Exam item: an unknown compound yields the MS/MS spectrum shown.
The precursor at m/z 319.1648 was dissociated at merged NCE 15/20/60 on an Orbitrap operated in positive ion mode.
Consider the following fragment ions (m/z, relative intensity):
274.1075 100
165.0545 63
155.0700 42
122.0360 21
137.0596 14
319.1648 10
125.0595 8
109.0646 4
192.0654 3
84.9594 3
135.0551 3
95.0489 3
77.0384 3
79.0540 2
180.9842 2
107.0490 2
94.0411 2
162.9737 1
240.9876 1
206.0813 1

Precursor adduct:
[M+H]+
Deduce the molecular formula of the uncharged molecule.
C17H22N2O4
Annotated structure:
COc1cc(OC)cc(C(=O)NCC(c2ccco2)N(C)C)c1
